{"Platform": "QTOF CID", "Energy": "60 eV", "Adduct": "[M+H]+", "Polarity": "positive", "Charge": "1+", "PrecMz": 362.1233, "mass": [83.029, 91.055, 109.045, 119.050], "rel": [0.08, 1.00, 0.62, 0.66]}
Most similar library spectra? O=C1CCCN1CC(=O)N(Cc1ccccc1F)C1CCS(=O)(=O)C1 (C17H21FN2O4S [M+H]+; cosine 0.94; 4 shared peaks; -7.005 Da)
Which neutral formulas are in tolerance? C13H16N9O2P (-1.2 ppm), C19H20FNO3S (+3.4 ppm), C10H17FN9O3P (-4.4 ppm), C9H18F3N7O3S (+4.5 ppm); 87 CHNOPSFCl formulas within 10 ppm
Give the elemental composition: C19H20FNO3S
Give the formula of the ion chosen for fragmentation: C19H21FNO3S+
MS2 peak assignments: 109.045 C7H6F+, 91.055 C7H7+
Which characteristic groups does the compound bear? amide; sulfone; benzene ring; aryl fluoride
Output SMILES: Fc1ccccc1CN(C(=O)c1ccc(C)cc1)C1CCS(=O)(=O)C1
Assigned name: N-(1,1-dioxo-1lambda6-thiolan-3-yl)-N-[(2-fluorophenyl)methyl]-4-methylbenzamide
